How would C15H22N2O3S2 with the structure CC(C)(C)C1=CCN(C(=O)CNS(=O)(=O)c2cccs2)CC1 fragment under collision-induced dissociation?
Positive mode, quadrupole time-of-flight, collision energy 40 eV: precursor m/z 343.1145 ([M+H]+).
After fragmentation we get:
strong (>30%): 81.071 [C6H9+] 146.957 [C4H3O2S2+] 175.984 [C5H6NO2S2+]
medium (5-30%): 79.055 [C6H7+] 95.086 [C7H11+] 98.991 123.117 [C9H15+]
weak (<5%): 121.007 121.102 [C9H13+] 124.114 [C8H14N+] 140.144 [C9H18N+] 162.129 [C11H16N+] 179.155 [C11H19N2+] 259.112 [C11H19N2O3S+]
